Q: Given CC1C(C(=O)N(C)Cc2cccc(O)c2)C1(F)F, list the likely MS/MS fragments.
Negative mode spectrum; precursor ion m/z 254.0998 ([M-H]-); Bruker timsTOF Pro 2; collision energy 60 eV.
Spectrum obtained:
strong (>30%): 118.0301 106.0423
medium (5-30%): 92.0271 107.0530
weak (<5%): 98.0619 120.0456 144.0463 156.0599 199.0626 155.0383 132.0435 170.0602
